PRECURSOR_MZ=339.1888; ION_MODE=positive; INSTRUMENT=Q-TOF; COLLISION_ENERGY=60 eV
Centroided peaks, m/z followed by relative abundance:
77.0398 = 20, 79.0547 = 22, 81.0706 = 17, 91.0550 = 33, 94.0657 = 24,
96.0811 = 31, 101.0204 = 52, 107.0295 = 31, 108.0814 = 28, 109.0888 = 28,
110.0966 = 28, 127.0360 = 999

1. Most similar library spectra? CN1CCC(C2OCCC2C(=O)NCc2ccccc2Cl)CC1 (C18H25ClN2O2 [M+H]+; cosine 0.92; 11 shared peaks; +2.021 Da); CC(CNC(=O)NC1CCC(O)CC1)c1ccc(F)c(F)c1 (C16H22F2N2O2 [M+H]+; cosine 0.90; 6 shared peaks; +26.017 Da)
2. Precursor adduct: [M+H]+
3. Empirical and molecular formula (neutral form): C18H24F2N2O2
4. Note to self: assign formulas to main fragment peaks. 127.0360 C7H5F2+, 107.0295 C7H4F+, 96.0811 C6H10N+
5. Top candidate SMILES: CN1CCC(C2OCCC2C(=O)NCc2ccc(F)cc2F)CC1
